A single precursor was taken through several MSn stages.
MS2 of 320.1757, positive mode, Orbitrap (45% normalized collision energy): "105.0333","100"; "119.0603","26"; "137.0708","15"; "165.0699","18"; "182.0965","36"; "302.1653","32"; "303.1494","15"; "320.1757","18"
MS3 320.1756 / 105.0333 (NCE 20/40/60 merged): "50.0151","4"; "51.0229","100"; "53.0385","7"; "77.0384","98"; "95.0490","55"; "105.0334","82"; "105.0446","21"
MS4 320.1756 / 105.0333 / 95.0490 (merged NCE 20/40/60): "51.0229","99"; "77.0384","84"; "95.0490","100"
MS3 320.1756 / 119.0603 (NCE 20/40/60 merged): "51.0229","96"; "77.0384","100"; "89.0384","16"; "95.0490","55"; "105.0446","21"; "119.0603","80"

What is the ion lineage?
C20H22N3O+, minus C13H17N3 gives C7H5O+
C20H22N3O+, minus C13H15NO gives C7H7N2+
Adduct: [M+H]+
Formula: C20H21N3O
Smiles: O=C(NNC1=NC2(CCCC2)Cc2ccccc21)c1ccccc1
